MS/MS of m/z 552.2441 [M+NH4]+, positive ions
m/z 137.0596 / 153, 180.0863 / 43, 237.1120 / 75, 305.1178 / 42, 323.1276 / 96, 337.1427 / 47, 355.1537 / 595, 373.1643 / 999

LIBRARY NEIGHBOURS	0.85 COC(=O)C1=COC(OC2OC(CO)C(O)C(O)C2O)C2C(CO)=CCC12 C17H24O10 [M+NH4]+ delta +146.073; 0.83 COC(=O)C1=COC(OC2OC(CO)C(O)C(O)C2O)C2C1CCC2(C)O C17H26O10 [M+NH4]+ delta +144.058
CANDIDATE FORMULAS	C27H34O11 (+0.3 ppm), C21H41ClFN2O6PS (+1.4 ppm), C26H35ClF4N2OS (+1.5 ppm), C17H36Cl2F4N6O4 (-1.6 ppm), C25H40Cl2F4OS (-1.9 ppm); 219 CHNOPSFCl formulas within 5 ppm
FORMULA	C27H34O11
PRECURSOR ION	C27H38NO11+
FRAGMENTS	373.1643 C21H25O6+, 355.1537 C21H23O5+, 137.0596 C8H9O2+
CLASS	Lignans, neolignans and related compounds / Lignan glycosides
NP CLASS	Shikimates and Phenylpropanoids; Lignans
SMILES	c1cc(OC2OC(CO)C(O)C(O)C2O)c(OC)cc1CC1COC(=O)C1Cc1ccc(OC)c(OC)c1
NAME	Styraxlignolide f
INSTRUMENT	Orbitrap ID-X
COLLISION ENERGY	20% (normalized)
